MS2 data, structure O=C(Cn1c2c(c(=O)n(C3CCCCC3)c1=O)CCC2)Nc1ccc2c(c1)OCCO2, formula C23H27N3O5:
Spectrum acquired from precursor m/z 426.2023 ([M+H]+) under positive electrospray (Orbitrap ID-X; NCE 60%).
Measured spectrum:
m/z = 193.0610; 165.0660; 122.0601
norm. int. = 34.4; 32.3; 100.0
label = C9H9N2O3+; C8H9N2O2+; C7H8NO+
